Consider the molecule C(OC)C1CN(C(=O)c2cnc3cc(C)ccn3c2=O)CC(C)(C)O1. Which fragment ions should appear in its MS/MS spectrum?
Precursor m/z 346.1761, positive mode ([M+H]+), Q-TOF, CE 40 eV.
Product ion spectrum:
92.0502,37 C6H6N+
119.0611,36 C7H7N2+
187.0512,100 C10H7N2O2+
Collision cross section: 181.9
